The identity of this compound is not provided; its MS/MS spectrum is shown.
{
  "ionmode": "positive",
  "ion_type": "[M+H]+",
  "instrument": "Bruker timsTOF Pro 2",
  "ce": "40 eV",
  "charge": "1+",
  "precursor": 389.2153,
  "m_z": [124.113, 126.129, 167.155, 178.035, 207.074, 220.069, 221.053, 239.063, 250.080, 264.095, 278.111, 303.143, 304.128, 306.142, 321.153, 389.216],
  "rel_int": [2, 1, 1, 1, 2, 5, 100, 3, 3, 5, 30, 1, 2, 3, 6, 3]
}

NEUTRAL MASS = 388.2075
PRECURSOR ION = C21H27F2N4O+
FRAGMENTS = 321.153 C16H19F2N4O+, 278.111 C14H14F2N3O+, 221.053 C11H7F2N2O+
FORMULA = C21H26F2N4O
RDBE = 10
GROUPS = amide, tertiary amine, benzene ring, pyrazole, aryl fluoride
SMILES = Cc1cc(C(=O)N2CCCN(C3CCCC3)CC2)nn1-c1ccc(F)cc1F
